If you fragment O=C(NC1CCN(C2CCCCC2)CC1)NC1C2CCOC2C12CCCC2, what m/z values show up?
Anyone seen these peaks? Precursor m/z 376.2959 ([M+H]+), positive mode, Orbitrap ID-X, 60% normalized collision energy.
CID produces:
# INTENSE, over 30%
84.081 166.159 55.054
# MODERATE, 5 to 30%
127.087 56.050 83.086 209.165 101.107
# FAINT, up to 5%
83.049 82.065 67.054 81.070 151.112 112.112 91.054 79.054
